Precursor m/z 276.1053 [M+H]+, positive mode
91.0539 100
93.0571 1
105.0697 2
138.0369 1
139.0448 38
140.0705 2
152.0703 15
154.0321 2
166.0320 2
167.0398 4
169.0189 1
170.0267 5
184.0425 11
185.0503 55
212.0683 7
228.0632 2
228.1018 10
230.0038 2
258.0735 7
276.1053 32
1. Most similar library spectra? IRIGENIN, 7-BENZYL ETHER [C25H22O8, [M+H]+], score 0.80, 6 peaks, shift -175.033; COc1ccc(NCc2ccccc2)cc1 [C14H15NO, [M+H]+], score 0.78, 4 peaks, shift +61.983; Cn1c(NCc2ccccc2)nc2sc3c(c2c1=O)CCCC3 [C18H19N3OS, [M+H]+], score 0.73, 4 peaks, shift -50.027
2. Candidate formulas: C15H17NO2S (+0.1 ppm), C9H16F3NO5 (-0.1 ppm), C13H11F2N5 (-0.8 ppm), C12H15F2NO4 (+4.0 ppm); 13 CHNOPSFCl formulas within 5 ppm
3. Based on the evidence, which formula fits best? C15H17NO2S
4. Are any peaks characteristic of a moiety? 91.0539 = benzyl/tropylium
5. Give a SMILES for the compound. COc1cc(C)nc(OC)c1SCc1ccccc1
6. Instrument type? Orbitrap ID-X
7. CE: 30% (normalized)
